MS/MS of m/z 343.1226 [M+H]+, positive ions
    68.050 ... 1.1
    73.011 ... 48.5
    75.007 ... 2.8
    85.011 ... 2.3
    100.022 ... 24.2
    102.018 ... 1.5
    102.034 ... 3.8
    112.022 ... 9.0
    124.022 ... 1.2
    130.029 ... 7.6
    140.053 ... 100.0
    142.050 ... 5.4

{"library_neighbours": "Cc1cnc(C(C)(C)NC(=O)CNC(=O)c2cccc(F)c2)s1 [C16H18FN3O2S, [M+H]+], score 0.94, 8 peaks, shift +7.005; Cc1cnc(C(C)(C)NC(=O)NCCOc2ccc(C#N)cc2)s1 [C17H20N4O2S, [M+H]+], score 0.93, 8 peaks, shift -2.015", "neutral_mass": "342.1150", "formula": "C17H18N4O2S", "precursor_ion": "C17H19N4O2S+", "fragments": "140.053 C7H10NS+, 130.029 C8H4NO+, 100.022 C4H6NS+", "smiles": "Cc1cnc(C(C)(C)NC(=O)CNC(=O)c2ccc(C#N)cc2)s1", "instrument": "Bruker timsTOF Pro 2", "collision_energy": "60 eV", "ccs": "185.2"}
